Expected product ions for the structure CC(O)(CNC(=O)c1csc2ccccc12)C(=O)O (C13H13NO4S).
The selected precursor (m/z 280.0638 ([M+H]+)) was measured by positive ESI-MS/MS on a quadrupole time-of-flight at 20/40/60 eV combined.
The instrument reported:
89.0392,21 / 133.0114,23 / 161.0062,100
Collision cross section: 160.6
